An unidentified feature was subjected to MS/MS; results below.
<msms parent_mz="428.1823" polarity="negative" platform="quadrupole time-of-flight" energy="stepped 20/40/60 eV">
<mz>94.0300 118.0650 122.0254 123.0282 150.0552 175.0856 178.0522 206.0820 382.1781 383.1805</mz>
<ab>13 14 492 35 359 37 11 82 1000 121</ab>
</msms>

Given [M+HCOO]-, one obtains M = 428.1823 - 44.9982 = 383.1841 Da.
Formula: C21H25N3O4, -1.1 ppm, RDBE 11 (one of 69 candidates at 10 ppm).
The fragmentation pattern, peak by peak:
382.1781 C21H24N3O4-, loss of formic acid from the adduct (CH2O2)
206.0820 C11H12NO3-, loss of C11H14N2O3
150.0552 C8H8NO2-, loss of C14H18N2O4
122.0254 C6H4NO2-, loss of C16H22N2O4
Solution: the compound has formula C21H25N3O4 and SMILES CNC(=O)c1ccc(CN(C)C(C)C(=O)Nc2ccc3c(c2)OCCO3)cc1.
